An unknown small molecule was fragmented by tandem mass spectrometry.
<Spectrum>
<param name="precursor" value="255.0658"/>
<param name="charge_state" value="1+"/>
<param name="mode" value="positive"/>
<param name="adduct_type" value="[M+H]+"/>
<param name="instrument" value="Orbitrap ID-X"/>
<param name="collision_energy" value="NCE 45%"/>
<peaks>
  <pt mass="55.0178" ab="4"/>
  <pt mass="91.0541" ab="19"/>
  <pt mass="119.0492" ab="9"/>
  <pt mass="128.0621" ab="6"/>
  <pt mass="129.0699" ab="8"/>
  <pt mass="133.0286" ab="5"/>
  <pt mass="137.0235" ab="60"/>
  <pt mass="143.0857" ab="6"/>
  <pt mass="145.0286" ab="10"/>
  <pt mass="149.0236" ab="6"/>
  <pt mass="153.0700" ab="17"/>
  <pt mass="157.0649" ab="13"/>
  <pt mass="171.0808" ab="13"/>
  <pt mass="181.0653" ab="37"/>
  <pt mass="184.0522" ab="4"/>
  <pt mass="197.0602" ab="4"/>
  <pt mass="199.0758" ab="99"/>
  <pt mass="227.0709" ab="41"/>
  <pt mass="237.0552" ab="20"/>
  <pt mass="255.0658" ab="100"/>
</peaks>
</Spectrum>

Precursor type [M+H]+; M(neutral) = 255.0658 - 1.0073 = 254.0585 Da.
Even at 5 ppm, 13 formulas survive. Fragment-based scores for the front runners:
C8H16ClN2O3P -0.7 ppm, 73%
C10H13F3O2S -1.2 ppm, 66%
C7H12ClFN4O3 +1.3 ppm, 74%
C6H12FN4O4P +2.0 ppm, 100%
C15H10O4 +2.4 ppm, 100%
Candidate C15H10O4 preferred (+2.4 ppm, RDBE 11); candidates such as C6H12FN4O4P achieve the same coverage only with more heteroatom kinds.
Fragment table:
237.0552 C15H9O3+, loss of water (H2O)
227.0709 C14H11O3+, loss of carbon monoxide (CO)
145.0286 C9H5O2+, loss of C6H6O2
133.0286 C8H5O2+, loss of C7H6O2
119.0492 C8H7O+, loss of C7H4O3
Substructures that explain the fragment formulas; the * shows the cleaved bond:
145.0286 *c1ccc2c(=O)c(*)coc2c1
NP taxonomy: Shikimates and Phenylpropanoids > Isoflavonoids > Isoflavones
The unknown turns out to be daidzein; its formula is C15H10O4 and its SMILES is c1cc(-c2coc3cc(O)ccc3c2=O)ccc1O.
